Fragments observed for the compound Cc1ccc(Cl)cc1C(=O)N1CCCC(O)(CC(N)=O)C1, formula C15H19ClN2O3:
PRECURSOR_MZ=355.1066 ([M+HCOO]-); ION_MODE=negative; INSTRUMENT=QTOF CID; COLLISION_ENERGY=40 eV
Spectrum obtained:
          m/z    norm. int.    assignment
      250.063           100  C13H13ClNO2-
      232.055            14   C13H11ClNO-
      125.016            10       C7H6Cl-
       96.044             9       C5H6NO-
      167.027             8      C9H8ClO-
      124.039             8      C6H6NO2-
      168.023             5     C8H7ClNO-
      206.038             3    C11H9ClNO-
       91.055             3         C7H7-
